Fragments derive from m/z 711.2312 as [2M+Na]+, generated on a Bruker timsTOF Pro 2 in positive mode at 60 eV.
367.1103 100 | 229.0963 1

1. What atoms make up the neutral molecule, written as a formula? C18H20N2O3S
2. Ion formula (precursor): C36H40N4NaO6S2+
